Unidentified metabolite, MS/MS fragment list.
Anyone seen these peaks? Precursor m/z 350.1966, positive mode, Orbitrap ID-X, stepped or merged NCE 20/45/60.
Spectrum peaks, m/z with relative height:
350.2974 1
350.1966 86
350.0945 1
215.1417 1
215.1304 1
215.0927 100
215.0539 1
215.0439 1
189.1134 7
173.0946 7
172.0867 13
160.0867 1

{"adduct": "[M+H]+", "formula": "C20H23N5O", "groups": "urea; benzene ring; pyridine; pyrazole", "smiles": "Cn1nc(-c2cccnc2)cc1CNC(=O)NCCCc1ccccc1"}
